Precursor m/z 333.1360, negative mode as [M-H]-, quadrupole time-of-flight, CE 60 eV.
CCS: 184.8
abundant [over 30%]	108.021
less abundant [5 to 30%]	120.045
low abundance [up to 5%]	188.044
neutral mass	334.1430
formula	C19H18N4O2
fragments	120.045 C7H6NO-; 108.021 C4H2N3O-
smiles	NC(=O)c1ccc(C(=O)Nc2ccnn2CCc2ccccc2)cc1
name	N1-[1-(2-phenylethyl)-1H-pyrazol-5-yl]benzene-1,4-dicarboxamide
